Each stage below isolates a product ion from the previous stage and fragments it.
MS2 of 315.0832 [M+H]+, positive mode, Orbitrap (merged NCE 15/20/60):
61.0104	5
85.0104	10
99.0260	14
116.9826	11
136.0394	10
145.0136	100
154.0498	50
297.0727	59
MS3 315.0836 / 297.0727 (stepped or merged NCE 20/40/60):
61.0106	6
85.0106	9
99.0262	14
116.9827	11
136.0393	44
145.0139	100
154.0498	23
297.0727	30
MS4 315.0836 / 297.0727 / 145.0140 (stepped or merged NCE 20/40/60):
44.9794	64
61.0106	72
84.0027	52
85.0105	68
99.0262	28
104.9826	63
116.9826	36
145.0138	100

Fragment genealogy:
C13H19N2O3S2+, minus H2O gives C13H17N2O2S2+, minus C7H8N2O2 gives C6H9S2+
What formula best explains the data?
C13H18N2O3S2
Structure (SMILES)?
Cn1cccc(C(=O)NCC2(O)CSCCSC2)c1=O
